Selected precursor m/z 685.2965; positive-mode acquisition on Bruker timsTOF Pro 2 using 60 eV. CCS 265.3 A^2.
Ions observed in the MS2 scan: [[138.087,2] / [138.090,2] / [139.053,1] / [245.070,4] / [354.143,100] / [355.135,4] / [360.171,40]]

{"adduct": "[2M+Na]+", "formula": "C17H21N3O4", "fragments": "354.143 C17H21N3NaO4+", "groups": "amide, alcohol, methoxy, benzene ring, pyrrolidine, pyrazole", "smiles": "COc1cccc(C2CC(O)CN2C(=O)c2cc(OC)n(C)n2)c1"}
